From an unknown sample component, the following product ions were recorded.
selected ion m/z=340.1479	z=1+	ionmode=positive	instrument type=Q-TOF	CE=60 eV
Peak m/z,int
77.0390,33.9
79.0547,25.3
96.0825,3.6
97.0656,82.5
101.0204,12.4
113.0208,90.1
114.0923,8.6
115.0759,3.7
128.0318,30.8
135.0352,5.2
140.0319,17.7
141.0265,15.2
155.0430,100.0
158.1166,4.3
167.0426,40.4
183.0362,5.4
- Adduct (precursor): [M+H]+
- Which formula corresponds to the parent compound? C16H19F2N3O3
- Assigned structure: CN(Cc1nc(-c2ccc(F)c(F)c2)no1)C1(CO)CCOCC1
- Name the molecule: [4-({[3-(3,4-difluorophenyl)-1,2,4-oxadiazol-5-yl]methyl}(methyl)amino)oxan-4-yl]methanol
